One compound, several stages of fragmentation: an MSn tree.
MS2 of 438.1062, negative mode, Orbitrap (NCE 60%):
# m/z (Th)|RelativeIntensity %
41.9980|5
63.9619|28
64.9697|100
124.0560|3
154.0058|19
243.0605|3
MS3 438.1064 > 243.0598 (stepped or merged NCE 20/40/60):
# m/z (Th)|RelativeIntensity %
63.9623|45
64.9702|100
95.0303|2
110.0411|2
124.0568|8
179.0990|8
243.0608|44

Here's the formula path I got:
C20H22ClFN3O3S- -(C7H11ClFNO2)-> C13H11N2OS-
ADDUCT	[M-H]-
FORMULA	C20H23ClFN3O3S
SMILES	O=C(NCCCS(=O)(=O)N1CCN(c2ccc(F)cc2)CC1)c1ccc(Cl)cc1
